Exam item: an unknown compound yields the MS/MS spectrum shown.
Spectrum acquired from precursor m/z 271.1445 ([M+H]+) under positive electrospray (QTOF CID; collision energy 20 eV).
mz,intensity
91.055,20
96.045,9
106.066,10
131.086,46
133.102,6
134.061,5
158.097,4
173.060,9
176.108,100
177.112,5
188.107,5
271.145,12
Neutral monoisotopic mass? 270.1368
Propose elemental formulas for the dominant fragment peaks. 176.108 C11H14NO+; 131.086 C10H11+; 91.055 C7H7+
Which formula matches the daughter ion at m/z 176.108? C11H14NO+
Which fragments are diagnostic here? 91.055 = benzyl/tropylium
Empirical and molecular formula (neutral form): C16H18N2O2
Groups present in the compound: amide, benzene ring
Proposed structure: C=CCC(C(=O)NCc1cnoc1C)c1ccccc1
Which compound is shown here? N-[(5-methyl-1,2-oxazol-4-yl)methyl]-2-phenylpent-4-enamide
